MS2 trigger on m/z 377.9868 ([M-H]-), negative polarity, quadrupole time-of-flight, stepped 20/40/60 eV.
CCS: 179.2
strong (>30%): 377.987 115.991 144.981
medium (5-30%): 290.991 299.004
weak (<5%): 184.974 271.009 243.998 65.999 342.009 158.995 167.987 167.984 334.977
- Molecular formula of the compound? C13H9Cl2F2N3O4
- Proposed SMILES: O=C(Cn1cc(Cl)c(=O)[nH]c1=O)Nc1ccc(OC(F)F)c(Cl)c1
- Assigned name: 2-(5-chloro-2,4-dioxo-1,2,3,4-tetrahydropyrimidin-1-yl)-N-[3-chloro-4-(difluoromethoxy)phenyl]acetamide
